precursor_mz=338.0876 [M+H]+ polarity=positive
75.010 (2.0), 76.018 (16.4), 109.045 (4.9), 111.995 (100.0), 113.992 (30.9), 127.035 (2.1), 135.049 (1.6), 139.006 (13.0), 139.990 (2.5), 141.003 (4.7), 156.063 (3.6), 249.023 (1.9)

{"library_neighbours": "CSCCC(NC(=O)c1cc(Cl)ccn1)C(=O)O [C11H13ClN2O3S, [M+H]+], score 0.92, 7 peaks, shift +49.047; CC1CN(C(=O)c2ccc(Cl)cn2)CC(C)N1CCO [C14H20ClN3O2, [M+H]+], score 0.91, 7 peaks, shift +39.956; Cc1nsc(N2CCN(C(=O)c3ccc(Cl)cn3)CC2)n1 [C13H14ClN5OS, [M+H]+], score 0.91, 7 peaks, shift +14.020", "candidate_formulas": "C16H14ClF2N3O (+2.9 ppm), C10H16ClF4N3O3 (-3.9 ppm), C16H16FNO4S (+5.7 ppm); 82 CHNOPSFCl formulas within 10 ppm", "formula": "C16H14ClF2N3O", "precursor_ion": "C16H15ClF2N3O+", "fragments": "156.063 C8H8F2N+, 139.006 C6H4ClN2+, 111.995 C5H3ClN+, 109.045 C7H6F+, 76.018 C5H2N+", "smiles": "O=C(c1cc(Cl)ccn1)N1CCN(c2cccc(F)c2F)CC1", "instrument": "Bruker timsTOF Pro 2", "collision_energy": "60 eV", "ccs": "176.7"}
